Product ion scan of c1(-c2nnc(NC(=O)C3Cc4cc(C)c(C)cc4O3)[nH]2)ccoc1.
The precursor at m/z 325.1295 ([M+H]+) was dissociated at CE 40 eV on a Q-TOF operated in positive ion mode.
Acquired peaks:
ProductMz: 81.0455; 91.0550; 105.0702; 109.0400; 116.0623; 117.0699; 119.0861; 123.0671; 131.0861; 147.0809; 149.0463; 151.0619; 161.0466; 175.0762; 177.0411; 191.0568
rel_int: 4; 12; 3; 3; 4; 4; 100; 29; 10; 60; 15; 71; 9; 12; 32; 3
assignment: -; C7H7+; C8H9+; -; C9H8+; C9H9+; C9H11+; C5H7N4+; C10H11+; C10H11O+; C6H5N4O+; C6H7N4O+; C7H5N4O+; C11H11O2+; C7H5N4O2+; C8H7N4O2+
